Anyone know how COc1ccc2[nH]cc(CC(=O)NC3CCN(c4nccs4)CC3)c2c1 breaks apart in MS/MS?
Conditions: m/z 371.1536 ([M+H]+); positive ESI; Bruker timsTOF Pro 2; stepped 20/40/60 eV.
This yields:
# peak_mz	rel. int.	label
113.0169	323	C4H5N2S+
117.0575	94	C8H7N+
139.0329	62	C6H7N2S+
145.0524	226
160.0761	869	C10H10NO+
167.0642	265	C8H11N2S+
184.0909	143	C8H14N3S+
188.0713	25	C11H10NO2+
371.1544	999	C19H23N4O2S+
